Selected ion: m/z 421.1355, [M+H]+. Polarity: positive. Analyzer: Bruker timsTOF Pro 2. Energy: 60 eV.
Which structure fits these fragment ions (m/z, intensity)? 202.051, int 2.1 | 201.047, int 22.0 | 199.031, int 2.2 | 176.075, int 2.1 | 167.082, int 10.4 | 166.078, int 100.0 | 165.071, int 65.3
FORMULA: C21H25ClN2O3S
SMILES: CCN(CC(=O)NC(c1ccccc1)c1ccc(Cl)cc1)C1CCS(=O)(=O)C1
